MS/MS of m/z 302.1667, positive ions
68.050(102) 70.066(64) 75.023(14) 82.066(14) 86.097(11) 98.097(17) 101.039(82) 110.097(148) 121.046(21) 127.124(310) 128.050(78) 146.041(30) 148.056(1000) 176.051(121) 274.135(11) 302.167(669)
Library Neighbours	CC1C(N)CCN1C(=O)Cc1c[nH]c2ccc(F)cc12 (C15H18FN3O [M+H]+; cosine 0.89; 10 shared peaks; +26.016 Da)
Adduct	[M+H]+
Neutral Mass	301.1590
Candidate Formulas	C17H20FN3O (+1.3 ppm), C12H20F5N3 (+5.6 ppm), C11H22F3N3O3 (-6.3 ppm), C11H25ClFN3O3 (+8.6 ppm); 21 CHNOPSFCl formulas within 10 ppm
Formula	C17H20FN3O
Rdbe	9
Smiles	O=C(Cc1c[nH]c2cc(F)ccc12)N(C1CC1)C1CCNC1
Instrument	Bruker timsTOF Pro 2
Collision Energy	20/40/60 eV combined
Ccs	171.9
